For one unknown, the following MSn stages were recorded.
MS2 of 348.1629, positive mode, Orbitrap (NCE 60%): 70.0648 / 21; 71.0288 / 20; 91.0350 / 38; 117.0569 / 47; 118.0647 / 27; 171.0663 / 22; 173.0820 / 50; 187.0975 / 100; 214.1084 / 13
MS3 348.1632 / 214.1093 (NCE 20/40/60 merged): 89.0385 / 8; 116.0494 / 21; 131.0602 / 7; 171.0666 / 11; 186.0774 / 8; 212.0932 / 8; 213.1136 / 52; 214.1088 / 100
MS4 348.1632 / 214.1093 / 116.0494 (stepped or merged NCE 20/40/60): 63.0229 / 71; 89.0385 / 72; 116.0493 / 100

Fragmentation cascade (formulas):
C17H20F2N5O+, minus C6H8F2O gives C11H12N5+
Q: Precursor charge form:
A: [M+H]+
Q: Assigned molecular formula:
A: C17H19F2N5O
Q: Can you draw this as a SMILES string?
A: C=CCC(F)(F)C(=O)N1CCN(c2cc(-c3cccnc3)[nH]n2)CC1
